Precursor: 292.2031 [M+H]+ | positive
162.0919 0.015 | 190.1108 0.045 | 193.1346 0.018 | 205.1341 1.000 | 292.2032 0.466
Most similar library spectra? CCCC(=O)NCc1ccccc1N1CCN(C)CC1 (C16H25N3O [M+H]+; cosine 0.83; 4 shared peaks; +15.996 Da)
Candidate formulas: C9H25N9S (+1.6 ppm), C14H30NO3P (-1.7 ppm), C16H25N3O2 (+3.9 ppm), C11H26ClN7 (+6.9 ppm), C13H29N3O2S (-7.6 ppm); 10 CHNOPSFCl formulas within 10 ppm
State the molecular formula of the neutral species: C16H25N3O2
Identify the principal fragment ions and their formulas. 205.1341 C12H17N2O+, 190.1108 C11H14N2O+
Loss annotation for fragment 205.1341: C4H9NO
Substructures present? amide, methoxy, tertiary amine, aniline nitrogen, benzene ring, piperazine
SMILES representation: CCNC(=O)CCN1CCN(c2ccccc2OC)CC1
Which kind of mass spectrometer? Bruker timsTOF Pro 2
Energy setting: 20 eV
